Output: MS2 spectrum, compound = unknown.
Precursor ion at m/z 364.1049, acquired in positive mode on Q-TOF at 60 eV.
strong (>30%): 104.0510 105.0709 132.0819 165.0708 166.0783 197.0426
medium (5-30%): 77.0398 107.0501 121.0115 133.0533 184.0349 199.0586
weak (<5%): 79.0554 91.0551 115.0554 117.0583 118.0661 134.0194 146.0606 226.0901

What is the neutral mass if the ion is [M+H]+? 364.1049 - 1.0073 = 363.0976 Da.
Accurate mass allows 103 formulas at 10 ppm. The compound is C18H21NO3S2 (+3.7 ppm, 9 rings plus double bonds).
How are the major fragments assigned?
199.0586 C13H11S+, loss of C5H11NO3S
197.0426 C13H9S+, loss of C5H13NO3S
133.0533 C8H7NO+, loss of C10H15O2S2
132.0819 C9H10N+, loss of C9H12O3S2
121.0115 C7H5S+, loss of C11H17NO3S
104.0510 C7H6N+, loss of C11H16O3S2
77.0398 C6H5+, loss of C12H17NO3S2; phenyl
Candidate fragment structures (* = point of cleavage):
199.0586 *C(Sc1ccccc1)c1ccccc1
197.0426 *C(Sc1ccccc1)c1ccccc1
133.0533 *NC(=O)C(*)c1ccccc1
Identified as N-[2-(ethanesulfonyl)ethyl]-2-phenyl-2-(phenylsulfanyl)acetamide (C18H21NO3S2); SMILES: CCS(=O)(=O)CCNC(=O)C(Sc1ccccc1)c1ccccc1
The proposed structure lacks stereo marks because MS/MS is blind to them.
